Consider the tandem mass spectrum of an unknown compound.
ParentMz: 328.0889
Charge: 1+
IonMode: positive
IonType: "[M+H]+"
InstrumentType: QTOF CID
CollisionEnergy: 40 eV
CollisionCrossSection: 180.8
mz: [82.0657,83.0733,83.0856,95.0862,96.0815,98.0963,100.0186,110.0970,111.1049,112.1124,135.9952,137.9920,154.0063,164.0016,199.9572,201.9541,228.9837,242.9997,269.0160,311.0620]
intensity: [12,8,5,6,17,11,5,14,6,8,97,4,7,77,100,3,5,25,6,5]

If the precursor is [M+H]+, then M = 328.0889 - 1.0073 = 327.0816 Da.
We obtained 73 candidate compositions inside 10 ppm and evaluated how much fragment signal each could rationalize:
C9H15F2N5O4S +1.0 ppm, 90%
C14H18ClN3O2S +2.4 ppm, 99%
C13H18N3O3PS +3.0 ppm, 99%
Fragments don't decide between C14H18ClN3O2S and C13H18N3O3PS here. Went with C14H18ClN3O2S (+2.4 ppm, RDBE 7).
Diagnostic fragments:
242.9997 C9H8ClN2O2S+, loss of C5H11N
199.9572 C7H3ClNO2S+, loss of C7H16N2
135.9952 C7H3ClN+, loss of C7H16N2O2S
110.0970 C7H12N+, loss of C7H7ClN2O2S
96.0815 C6H10N+, loss of C8H9ClN2O2S
Suggested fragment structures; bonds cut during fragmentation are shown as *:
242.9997 *CCN(*)S(=O)(=O)c1ccc(C#N)c(Cl)c1
199.9572 *S(=O)(=O)c1ccc(C#N)c(Cl)c1
135.9952 *c1ccc(C#N)c(Cl)c1
110.0970 *CC1C(C)CCCN1*
Annotation: CC1CCCN(S(=O)(=O)c2ccc(C#N)c(Cl)c2)C1CN, C14H18ClN3O2S
